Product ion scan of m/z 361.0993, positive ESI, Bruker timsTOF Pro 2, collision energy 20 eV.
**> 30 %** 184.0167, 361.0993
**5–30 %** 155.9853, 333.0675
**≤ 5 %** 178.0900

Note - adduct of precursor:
[M+H]+
Calculate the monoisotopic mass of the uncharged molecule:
360.0911
Empirical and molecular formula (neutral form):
C15H21ClN2O4S
Molecular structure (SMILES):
CCOc1ncc(C(=O)N2CCC(S(=O)(=O)CC)CC2)cc1Cl
Can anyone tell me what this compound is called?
3-chloro-5-[4-(ethanesulfonyl)piperidine-1-carbonyl]-2-ethoxypyridine
